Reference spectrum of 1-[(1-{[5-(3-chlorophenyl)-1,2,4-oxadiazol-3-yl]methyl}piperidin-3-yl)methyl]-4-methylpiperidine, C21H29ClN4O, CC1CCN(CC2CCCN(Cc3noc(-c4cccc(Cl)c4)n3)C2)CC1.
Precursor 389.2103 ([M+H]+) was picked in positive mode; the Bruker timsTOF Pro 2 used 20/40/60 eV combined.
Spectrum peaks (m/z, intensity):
# major [30-100%]
112.1126 [C7H14N+], 389.2114 [C21H30ClN4O+]
# moderate [5-30%]
70.0652 [C4H8N+], 110.0969 [C7H12N+], 138.9951, 236.0592 [C11H11ClN3O+], 290.1061 [C15H17ClN3O+]
# minor [0-5%]
110.9999 [C6H4Cl+]
